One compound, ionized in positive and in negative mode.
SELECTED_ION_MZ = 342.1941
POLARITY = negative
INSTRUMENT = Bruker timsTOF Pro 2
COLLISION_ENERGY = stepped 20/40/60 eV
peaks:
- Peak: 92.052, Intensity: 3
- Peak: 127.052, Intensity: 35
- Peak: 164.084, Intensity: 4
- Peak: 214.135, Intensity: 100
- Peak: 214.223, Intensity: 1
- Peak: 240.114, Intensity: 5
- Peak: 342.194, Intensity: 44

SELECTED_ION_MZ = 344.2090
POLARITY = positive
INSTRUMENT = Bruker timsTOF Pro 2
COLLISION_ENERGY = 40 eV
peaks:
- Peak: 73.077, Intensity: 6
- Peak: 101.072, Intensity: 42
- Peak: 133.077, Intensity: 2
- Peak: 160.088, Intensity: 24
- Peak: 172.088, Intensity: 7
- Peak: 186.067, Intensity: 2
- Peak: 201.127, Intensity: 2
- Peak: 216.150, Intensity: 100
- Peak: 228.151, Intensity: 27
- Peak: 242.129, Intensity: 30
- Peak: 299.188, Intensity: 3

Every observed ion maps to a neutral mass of 343.2014 from 342.1941 as [M-H]-, 343.2017 from 344.2090 as [M+H]+.
- Proposed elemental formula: C18H25N5O2
- Exercise: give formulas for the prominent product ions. from the [M+H]+ precursor, 242.129 C14H16N3O+; 228.151 C14H18N3+; 216.150 C13H18N3+; 160.088 C9H10N3+; 101.072 C4H9N2O+
- Suggested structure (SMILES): CN(CC(N)=O)CC(=O)Nc1cc(C(C)(C)C)nn1-c1ccccc1
